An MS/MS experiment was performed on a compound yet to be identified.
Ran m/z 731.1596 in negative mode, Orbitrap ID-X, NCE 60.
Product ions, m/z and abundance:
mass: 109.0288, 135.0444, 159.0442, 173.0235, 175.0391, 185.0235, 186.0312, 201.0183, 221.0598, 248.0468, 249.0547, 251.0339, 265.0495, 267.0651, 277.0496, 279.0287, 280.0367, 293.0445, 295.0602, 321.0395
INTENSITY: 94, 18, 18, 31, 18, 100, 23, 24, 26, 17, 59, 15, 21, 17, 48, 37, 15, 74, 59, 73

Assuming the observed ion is [M-H]-, M is 731.1596 + 1.0073 = 732.1669 Da.
896 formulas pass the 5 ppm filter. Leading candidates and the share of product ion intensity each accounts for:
C38H34Cl2F4O6 0.0 ppm, 100%
C31H37ClO18 0.0 ppm, 100%
C37H32O16 -2.9 ppm, 100%
Parsimony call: C37H32O16 (-2.9 ppm, RDBE 22) beats C31H37ClO18, which covers the fragments equally but needs more heteroatom kinds.
Diagnostic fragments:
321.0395 C18H9O6-, loss of C19H22O10
295.0602 C17H11O5-, loss of C20H20O11
293.0445 C17H9O5-, loss of C20H22O11
277.0496 C17H9O4-, loss of C20H22O12
249.0547 C16H9O3-, loss of C21H22O13
185.0235 C11H5O3-, loss of C26H26O13
109.0288 C6H5O2-, loss of C31H26O14
Class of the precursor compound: Phenylpropanoids and polyketides > 2-arylbenzofuran flavonoids
The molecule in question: 9'-Methyl lithospermate B (C37H32O16), SMILES COC(=O)C(Cc1ccc(O)c(O)c1)OC(=O)C=Cc1ccc(O)c2c1C(C(=O)OC(Cc1ccc(O)c(O)c1)C(=O)O)C(c1ccc(O)c(O)c1)O2.
